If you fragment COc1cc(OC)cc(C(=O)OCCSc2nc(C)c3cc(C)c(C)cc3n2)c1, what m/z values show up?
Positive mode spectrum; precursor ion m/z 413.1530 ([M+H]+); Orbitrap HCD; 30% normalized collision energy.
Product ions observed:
strong (>30%): 231.0954 209.0812
medium (5-30%): 230.1292 165.0549
